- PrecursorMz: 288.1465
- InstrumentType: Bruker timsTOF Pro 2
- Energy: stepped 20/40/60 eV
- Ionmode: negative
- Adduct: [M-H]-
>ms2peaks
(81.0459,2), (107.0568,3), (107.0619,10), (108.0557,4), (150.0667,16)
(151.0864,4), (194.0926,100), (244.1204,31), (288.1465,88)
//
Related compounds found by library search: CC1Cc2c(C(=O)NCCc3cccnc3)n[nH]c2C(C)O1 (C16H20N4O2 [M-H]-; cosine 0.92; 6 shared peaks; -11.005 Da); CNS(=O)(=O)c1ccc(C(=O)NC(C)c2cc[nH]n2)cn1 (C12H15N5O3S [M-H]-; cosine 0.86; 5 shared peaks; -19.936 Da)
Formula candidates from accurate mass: C14H19N5O2 (-0.3 ppm), C9H22F3N5S (-3.5 ppm), C8H21F2N5O4 (-8.2 ppm); 13 CHNOPSFCl formulas within 10 ppm
What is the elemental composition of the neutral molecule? C14H19N5O2
Key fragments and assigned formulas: 244.1204 C12H14N5O-, 194.0926 C9H12N3O2-, 150.0667 C7H8N3O-
What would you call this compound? rac-(5R,7S)-5,7-dimethyl-N-[(3-methyl-1H-pyrazol-4-yl)methyl]-1H,4H,5H,7H-pyrano[3,4-c]pyrazole-3-carboxamide
Resolved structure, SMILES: c12[nH]nc(C(=O)NCc3c[nH]nc3C)c1CC(C)OC2C
